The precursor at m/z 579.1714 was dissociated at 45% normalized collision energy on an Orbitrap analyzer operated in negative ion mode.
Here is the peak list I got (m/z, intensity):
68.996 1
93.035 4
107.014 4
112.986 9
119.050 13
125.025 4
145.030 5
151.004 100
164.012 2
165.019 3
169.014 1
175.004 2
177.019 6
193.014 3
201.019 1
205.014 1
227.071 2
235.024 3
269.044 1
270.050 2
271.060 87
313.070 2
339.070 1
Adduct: [M-H]-
Fragments: 271.060 C15H11O5-; 177.019 C9H5O4-; 151.004 C7H3O4-; 145.030 C9H5O2-; 119.050 C8H7O-
Formula: C27H32O14
Class: Phenylpropanoids and polyketides > Flavonoids > Flavonoid glycosides
Np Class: Shikimates and Phenylpropanoids / Flavonoids / Flavanones
Groups: ketone, phenol, alcohol, glycoside, benzene ring
Smiles: CC1OC(OCC2OC(Oc3cc(O)c4c(c3)OC(c3ccc(O)cc3)CC4=O)C(O)C(O)C2O)C(O)C(O)C1O
Name: Naringenin-7-O-rutinoside
Main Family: Rutaceae
